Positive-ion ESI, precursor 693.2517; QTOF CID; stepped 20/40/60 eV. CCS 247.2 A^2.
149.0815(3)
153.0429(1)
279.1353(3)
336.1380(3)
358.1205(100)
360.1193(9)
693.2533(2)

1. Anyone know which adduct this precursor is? [2M+Na]+
2. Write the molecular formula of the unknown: C16H21N3O3S
3. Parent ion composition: C32H42N6NaO6S2+
4. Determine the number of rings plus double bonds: 8
5. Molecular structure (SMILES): CC1CCN(C(=O)CN(c2cccc(C#N)c2)S(C)(=O)=O)CC1
6. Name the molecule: N-(3-cyanophenyl)-N-[2-(4-methylpiperidin-1-yl)-2-oxoethyl]methanesulfonamide
